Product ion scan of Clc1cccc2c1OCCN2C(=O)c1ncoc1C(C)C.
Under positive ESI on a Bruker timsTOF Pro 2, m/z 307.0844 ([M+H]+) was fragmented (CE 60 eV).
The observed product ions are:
<peaks>
154.0067 36 C7H5ClNO+,
140.0615 34,
138.0553 1000 C7H8NO2+,
110.0598 329 C6H8NO+,
96.0081 380 C4H2NO2+,
94.0305 25 C5H4NO+,
82.0657 741 C5H8N+,
78.0454 36 C6H6+,
71.0489 129,
68.0135 138 C3H2NO+,
67.0419 126 C4H5N+
</peaks>
